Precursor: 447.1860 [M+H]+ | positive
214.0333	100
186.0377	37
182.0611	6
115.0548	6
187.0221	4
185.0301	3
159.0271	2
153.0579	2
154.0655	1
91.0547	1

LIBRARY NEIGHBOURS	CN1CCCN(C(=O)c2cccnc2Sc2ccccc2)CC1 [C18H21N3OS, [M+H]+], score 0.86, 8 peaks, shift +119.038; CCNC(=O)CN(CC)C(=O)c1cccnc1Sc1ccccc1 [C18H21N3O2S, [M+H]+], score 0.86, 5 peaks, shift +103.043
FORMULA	C25H26N4O2S
SMILES	O=C(CN1CCN(C(=O)c2cccnc2Sc2ccccc2)CC1)NCc1ccccc1
INSTRUMENT	Bruker timsTOF Pro 2
COLLISION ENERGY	60 eV
CCS	215.1
